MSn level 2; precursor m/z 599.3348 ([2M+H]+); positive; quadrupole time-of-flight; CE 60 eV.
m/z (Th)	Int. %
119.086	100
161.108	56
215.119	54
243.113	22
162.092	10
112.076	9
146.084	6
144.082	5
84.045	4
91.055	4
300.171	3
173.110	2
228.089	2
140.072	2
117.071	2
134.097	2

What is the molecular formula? C17H21N3O2. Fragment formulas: 243.113 C14H15N2O2+, 215.119 C13H15N2O+, 161.108 C10H13N2+, 146.084 C9H10N2+, 119.086 C9H11+, 112.076 C6H10NO+, 91.055 C7H7+, 84.045 C4H6NO+. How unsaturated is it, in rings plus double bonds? 9. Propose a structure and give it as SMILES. CCN1CC(c2nc(Cc3cc(C)ccc3C)no2)CC1=O.
